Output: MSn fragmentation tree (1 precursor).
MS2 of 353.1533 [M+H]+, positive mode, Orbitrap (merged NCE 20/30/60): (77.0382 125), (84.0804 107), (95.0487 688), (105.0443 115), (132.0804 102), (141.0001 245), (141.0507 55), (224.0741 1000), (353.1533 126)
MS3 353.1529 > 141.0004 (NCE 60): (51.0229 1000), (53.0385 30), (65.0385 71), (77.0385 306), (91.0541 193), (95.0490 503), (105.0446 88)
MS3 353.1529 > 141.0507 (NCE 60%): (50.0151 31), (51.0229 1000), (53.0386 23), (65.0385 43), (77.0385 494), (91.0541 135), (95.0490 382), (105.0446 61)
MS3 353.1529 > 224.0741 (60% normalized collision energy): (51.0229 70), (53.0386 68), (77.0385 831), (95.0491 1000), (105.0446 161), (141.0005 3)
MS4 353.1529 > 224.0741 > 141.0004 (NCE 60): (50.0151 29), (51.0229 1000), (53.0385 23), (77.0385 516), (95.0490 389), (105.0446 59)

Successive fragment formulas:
C17H25N2O4S+ -(C11H20N2O2)-> C6H5O2S+
C17H25N2O4S+ -(C6H11NO2)-> C11H14NO2S+ -(C5H9N)-> C6H5O2S+
formula	C17H24N2O4S
smiles	O1CCCC1CNC(=O)C1CCCCN1S(=O)(=O)c1ccccc1
